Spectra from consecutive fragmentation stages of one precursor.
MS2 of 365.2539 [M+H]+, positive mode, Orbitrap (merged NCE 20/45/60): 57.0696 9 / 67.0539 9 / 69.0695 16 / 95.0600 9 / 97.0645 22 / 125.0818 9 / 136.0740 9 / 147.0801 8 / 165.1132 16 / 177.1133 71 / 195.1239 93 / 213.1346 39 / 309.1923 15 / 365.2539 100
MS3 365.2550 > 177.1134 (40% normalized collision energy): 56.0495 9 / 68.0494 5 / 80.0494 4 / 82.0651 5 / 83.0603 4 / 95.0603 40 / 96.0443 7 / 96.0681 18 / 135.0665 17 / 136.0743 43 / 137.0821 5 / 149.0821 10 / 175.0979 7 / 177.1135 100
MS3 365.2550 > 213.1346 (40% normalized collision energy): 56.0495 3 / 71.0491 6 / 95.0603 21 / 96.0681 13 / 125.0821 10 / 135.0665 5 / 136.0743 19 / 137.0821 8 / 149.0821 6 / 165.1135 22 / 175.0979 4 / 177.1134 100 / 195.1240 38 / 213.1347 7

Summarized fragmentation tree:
C19H33N4O3+ -(C10H20O3)-> C9H13N4+
Q: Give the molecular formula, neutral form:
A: C19H32N4O3
Q: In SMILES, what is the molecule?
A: CC(C)Cn1c(C2CCCO2)nnc1N1CC(C)OC2(CCOCC2)C1
